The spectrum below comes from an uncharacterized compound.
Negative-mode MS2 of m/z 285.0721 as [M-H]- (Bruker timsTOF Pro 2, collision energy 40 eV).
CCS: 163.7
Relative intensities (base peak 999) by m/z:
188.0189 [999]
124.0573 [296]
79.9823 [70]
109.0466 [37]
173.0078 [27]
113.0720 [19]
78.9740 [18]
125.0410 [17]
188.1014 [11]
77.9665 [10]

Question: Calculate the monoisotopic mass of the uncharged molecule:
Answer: 286.0787
Question: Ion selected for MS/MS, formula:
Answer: C12H14FN2O3S-
Question: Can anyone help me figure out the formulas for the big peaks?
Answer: 188.0189 C7H7FNO2S-; 109.0466 C7H6F-; 79.9823 H2NO2S-
Question: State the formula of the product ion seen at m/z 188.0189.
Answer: C7H7FNO2S-
Question: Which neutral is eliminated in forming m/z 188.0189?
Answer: C5H7NO
Question: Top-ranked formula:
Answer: C12H15FN2O3S
Question: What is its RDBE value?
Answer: 6
Question: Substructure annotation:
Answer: lactam; sulfonamide; benzene ring; aryl fluoride
Question: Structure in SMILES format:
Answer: Cc1cc(S(=O)(=O)NC2CCC(=O)NC2)ccc1F
Question: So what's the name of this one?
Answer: 4-fluoro-3-methyl-N-(6-oxopiperidin-3-yl)benzene-1-sulfonamide
